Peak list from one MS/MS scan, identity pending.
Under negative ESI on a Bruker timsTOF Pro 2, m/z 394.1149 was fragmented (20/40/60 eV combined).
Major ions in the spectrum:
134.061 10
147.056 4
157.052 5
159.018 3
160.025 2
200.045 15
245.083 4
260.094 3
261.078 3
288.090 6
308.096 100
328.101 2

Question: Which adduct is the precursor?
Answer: [M+HCOO]-
Question: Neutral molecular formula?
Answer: C16H14F3N5O
Question: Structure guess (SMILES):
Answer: NC(=O)C(NCc1nnc2ccc(C(F)(F)F)cn12)c1ccccc1
